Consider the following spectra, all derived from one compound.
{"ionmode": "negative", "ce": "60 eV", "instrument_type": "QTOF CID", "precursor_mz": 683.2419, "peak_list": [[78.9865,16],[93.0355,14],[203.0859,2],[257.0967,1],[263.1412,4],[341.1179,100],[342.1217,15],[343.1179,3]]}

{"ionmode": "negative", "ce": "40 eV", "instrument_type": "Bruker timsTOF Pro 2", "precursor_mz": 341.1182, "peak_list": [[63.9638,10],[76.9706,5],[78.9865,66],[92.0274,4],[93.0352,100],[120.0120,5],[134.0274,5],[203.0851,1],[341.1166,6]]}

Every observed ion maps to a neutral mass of 342.1246 from 683.2419 as [2M-H]-; 342.1255 from 341.1182 as [M-H]-.
What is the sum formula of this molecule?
C15H22N2O5S
Assign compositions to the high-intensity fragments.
from the [M-H]- precursor, 134.0274 C4H8NO2S-; 93.0352 C6H5O-; 78.9865 CH3O2S-; 76.9706 CHO2S-; 63.9638 O2S-
Structure, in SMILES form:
CC1CN(CCOc2cccc(C(=O)O)c2)CCN1S(C)(=O)=O
